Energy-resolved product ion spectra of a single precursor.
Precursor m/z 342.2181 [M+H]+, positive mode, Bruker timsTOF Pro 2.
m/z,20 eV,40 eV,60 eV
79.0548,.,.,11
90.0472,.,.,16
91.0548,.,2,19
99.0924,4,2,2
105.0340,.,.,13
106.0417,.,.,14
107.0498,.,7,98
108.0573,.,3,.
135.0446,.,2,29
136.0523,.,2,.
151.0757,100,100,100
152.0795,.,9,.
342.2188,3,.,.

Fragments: 151.0757 C9H11O2+; 135.0446 C8H7O2+; 107.0498 C7H7O+; 105.0340 C7H5O+; 91.0548 C7H7+; 90.0472 C7H6+; 79.0548 C6H7+
Formula: C20H27N3O2
Smiles: COc1ccc(CN2CCN(CCc3ccncc3)CC2)cc1OC
